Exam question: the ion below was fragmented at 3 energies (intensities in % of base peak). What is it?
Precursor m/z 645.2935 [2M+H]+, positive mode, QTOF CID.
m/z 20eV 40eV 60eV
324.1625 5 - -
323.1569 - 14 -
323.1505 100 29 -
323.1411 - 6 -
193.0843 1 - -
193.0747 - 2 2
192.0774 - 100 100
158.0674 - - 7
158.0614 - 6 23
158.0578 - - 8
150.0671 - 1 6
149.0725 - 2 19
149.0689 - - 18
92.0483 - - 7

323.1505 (C18H19N4O2+) dominates at low energy and 192.0774 (C9H10N3O2+) at high energy.
Candidate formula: C18H18N4O2. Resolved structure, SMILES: Cc1ccc2cc(C(=O)N3CCc4c(ncn(C)c4=O)C3)[nH]c2c1.
